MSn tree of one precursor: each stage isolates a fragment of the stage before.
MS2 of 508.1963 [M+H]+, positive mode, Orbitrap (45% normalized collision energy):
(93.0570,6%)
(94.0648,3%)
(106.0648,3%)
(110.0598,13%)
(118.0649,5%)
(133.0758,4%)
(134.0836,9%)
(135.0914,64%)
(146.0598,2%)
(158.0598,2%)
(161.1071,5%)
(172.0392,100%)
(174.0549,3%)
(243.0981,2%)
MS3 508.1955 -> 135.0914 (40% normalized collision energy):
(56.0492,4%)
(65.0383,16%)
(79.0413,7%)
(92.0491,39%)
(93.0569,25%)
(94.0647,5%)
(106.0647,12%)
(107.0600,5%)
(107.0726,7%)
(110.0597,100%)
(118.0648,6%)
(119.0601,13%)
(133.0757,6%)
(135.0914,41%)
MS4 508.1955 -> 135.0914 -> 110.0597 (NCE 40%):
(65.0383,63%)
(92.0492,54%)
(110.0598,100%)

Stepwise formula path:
C27H25F3N5O2+ -(C19H14F3N3O2)-> C8H11N2+
FORMULA: C27H24F3N5O2
CLASS: Anilides
SMILES: O=C(Nc1cc(C(F)(F)F)ccc1N1CCN(Cc2ccccn2)CC1)c1ccc(-c2ccncc2)o1
NAME: SPHINX31
